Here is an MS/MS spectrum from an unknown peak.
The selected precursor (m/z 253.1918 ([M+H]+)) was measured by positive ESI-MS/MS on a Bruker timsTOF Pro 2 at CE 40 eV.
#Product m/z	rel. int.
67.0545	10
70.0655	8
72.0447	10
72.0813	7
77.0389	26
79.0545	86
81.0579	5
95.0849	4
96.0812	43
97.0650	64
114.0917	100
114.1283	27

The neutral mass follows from [M+H]+ as 253.1918 - 1.0073 = 252.1845 Da.
Tolerance 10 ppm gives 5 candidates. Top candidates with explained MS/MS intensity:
C7H24N8S +0.2 ppm, 39%
C14H24N2O2 +3.0 ppm, 100%
C7H21FN8O +9.1 ppm, 40%
Top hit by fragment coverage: C14H24N2O2 [+3.0 ppm, RDBE 4]
Identify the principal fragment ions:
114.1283 C7H16N+, loss of C7H9NO2
114.0917 C6H12NO+, loss of C8H13NO
97.0650 C6H9O+, loss of C8H16N2O
96.0812 C6H10N+, loss of C8H15NO2
79.0545 C6H7+, loss of C8H18N2O2
Fragment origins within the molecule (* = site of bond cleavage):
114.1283 *NCC1(CCC)CC1
114.0917 *NC1CC2CCC1O2
97.0650 *C1CC2CCC1O2
96.0812 *CCC1(CN*)CC1
Annotated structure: 1-{7-oxabicyclo[2.2.1]heptan-2-yl}-3-[(1-propylcyclopropyl)methyl]urea (C14H24N2O2), CCCC1(CNC(=O)NC2CC3CCC2O3)CC1
Note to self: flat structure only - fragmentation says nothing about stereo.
